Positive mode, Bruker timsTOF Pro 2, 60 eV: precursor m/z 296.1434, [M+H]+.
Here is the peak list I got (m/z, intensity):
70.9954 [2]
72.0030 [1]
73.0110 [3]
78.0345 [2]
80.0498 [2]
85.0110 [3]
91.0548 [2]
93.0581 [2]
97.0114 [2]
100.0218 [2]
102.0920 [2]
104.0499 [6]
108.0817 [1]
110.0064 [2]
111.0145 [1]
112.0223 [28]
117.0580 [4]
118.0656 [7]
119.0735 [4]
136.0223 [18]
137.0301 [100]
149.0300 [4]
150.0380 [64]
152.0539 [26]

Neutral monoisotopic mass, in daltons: 295.1354
Parent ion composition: C14H22N3O2S+
Dominant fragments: 152.0539 C8H10NS+, 150.0380 C8H8NS+, 137.0301 C7H7NS+, 136.0223 C7H6NS+, 112.0223 C5H6NS+
Which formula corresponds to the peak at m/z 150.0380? C8H8NS+
Precursor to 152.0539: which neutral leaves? C6H12N2O2
Candidate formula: C14H21N3O2S
What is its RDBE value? 6
Functional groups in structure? urea, morpholine, thiazole
What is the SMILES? Cc1cnc(C(NC(=O)N2CCOCC2C)C2CC2)s1
